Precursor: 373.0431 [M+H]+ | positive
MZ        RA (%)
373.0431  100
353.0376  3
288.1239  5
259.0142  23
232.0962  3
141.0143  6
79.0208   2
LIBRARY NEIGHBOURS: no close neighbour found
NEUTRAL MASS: 372.0356
CANDIDATE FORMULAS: C15H12Cl2F2N4O (+0.5 ppm), C16H9F5N2OS (+0.7 ppm), C12H11F2N6O2PS (-3.1 ppm), C13H17Cl2F2N2O2P (-3.9 ppm), C11H13FO13 (+4.9 ppm); 104 CHNOPSFCl formulas within 5 ppm
FORMULA: C16H9F5N2OS
SMILES: Cc1cc(C(F)(F)F)nc2sc(C(=O)c3ccc(F)cc3F)c(N)c12
INSTRUMENT: Orbitrap ID-X
COLLISION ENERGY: NCE 20%
